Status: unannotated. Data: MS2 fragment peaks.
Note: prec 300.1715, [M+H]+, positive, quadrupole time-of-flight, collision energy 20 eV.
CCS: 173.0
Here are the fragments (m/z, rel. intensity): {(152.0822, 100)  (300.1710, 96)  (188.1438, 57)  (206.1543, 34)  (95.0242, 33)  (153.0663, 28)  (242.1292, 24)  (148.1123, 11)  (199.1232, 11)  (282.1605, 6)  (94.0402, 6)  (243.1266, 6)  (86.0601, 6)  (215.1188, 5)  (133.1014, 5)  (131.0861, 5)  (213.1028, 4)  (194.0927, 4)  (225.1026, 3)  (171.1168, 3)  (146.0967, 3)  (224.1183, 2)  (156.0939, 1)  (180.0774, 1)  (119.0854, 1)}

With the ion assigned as [M+H]+, the free molecule has mass 300.1715 - 1.0073 = 299.1642.
A 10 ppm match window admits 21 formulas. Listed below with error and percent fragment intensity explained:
C14H22FN3O3 -1.0 ppm, 83%
C17H21N3O2 +2.8 ppm, 98%
C12H22ClN7 +5.7 ppm, 56%
C10H18FN9O +8.0 ppm, 86%
C14H25N3O2S -8.4 ppm, 82%
C17H21N3O2 is favoured by the fragmentation data (+2.8 ppm; RDBE 9).
What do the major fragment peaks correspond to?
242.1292 C14H16N3O+, loss of C3H6O
206.1543 C13H20NO+, loss of C4H2N2O
188.1438 C13H18N+, loss of C4H4N2O2
153.0663 C7H9N2O2+, loss of C10H13N
152.0822 C7H10N3O+, loss of C10H12O
148.1123 C10H14N+, loss of C7H8N2O2
95.0242 C4H3N2O+, loss of C13H19NO
Assigned: 2-(2,5-dimethylphenyl)-5-methyl-4-(1H-pyrazole-3-carbonyl)morpholine / C17H21N3O2 / Cc1ccc(C)c(C2CN(C(=O)c3cc[nH]n3)C(C)CO2)c1
